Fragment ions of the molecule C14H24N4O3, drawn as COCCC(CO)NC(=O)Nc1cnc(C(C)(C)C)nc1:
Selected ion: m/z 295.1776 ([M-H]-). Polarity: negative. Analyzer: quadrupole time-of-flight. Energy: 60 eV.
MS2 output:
TALL [>30%]: 134.0721 [C7H8N3-] 135.0796 150.1035 [C8H12N3-]. MEDIUM [5-30%]: 107.0612 123.0916 [C7H11N2-].
CCS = 180.8
